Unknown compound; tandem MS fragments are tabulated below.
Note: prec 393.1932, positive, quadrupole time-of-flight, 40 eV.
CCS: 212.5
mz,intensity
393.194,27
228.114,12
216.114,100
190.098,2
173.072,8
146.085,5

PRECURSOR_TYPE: [M+H]+. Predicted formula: C22H24N4O3. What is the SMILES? COc1ccc(CN2CCC(NC(=O)c3ccc4nc(C)n(C)c4c3)C2=O)cc1. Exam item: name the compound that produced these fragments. N-{1-[(4-methoxyphenyl)methyl]-2-oxopyrrolidin-3-yl}-1,2-dimethyl-1H-1,3-benzodiazole-6-carboxamide.
